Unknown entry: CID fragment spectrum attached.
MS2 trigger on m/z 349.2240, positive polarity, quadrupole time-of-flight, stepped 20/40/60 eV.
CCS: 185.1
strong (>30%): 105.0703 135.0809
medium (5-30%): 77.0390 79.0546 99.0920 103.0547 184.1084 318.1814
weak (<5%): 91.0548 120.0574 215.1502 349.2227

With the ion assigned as [M+H]+, the free molecule has mass 349.2240 - 1.0073 = 348.2167.
22 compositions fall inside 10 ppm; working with C18H28N4O3 (+1.7 ppm; RDBE 7).
Interpreting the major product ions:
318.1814 C17H24N3O3+, loss of methylamine (CH5N)
184.1084 C8H14N3O2+, loss of C10H15NO
135.0809 C9H11O+, loss of C9H18N4O2
105.0703 C8H9+, loss of C10H20N4O3
103.0547 C8H7+, loss of C10H22N4O3
99.0920 C5H11N2+, loss of C13H18N2O3
79.0546 C6H7+, loss of C12H22N4O3
77.0390 C6H5+, loss of C12H24N4O3; phenyl
Here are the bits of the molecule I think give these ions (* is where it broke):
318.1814 *C(=O)NC(=O)CCN1CCN(C(C)c2ccccc2OC)CC1
135.0809 *C(C)c1ccccc1OC
105.0703 *c1ccccc1C(*)C
103.0547 *c1ccccc1C(*)C
Here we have 1-(3-{4-[1-(2-methoxyphenyl)ethyl]piperazin-1-yl}propanoyl)-3-methylurea, C18H28N4O3, whose SMILES is CNC(=O)NC(=O)CCN1CCN(C(C)c2ccccc2OC)CC1.
Isomeric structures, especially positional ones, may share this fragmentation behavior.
